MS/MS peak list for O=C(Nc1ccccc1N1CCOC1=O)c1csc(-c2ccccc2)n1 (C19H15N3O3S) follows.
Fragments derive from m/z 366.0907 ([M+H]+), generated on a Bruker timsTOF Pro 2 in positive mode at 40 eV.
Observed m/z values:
116.050 ... 4, 119.061 ... 3, 160.022 ... 25, 161.072 ... 5, 188.017 ... 100, 190.014 ... 6, 201.048 ... 2, 304.090 ... 6
CCS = 181.4
